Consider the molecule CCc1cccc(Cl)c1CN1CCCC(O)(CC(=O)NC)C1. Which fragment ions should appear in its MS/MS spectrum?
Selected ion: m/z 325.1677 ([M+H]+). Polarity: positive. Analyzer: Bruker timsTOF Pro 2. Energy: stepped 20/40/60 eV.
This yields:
91.055 : 18 / 115.055 : 43 / 117.071 : 37 / 151.032 : 10 / 153.047 : 76
248.121 : 11 / 307.158 : 52 / 325.168 : 100
